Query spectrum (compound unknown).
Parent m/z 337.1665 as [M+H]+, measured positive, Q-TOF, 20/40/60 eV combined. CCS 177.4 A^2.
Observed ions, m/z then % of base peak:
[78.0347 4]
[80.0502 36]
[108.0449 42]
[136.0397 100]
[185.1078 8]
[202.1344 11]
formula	C19H20N4O2
name	N-[1-(2-cyanophenyl)piperidin-3-yl]-2-(2-oxo-1,2-dihydropyridin-1-yl)acetamide
smiles	N#Cc1ccccc1N1CCCC(NC(=O)Cn2ccccc2=O)C1
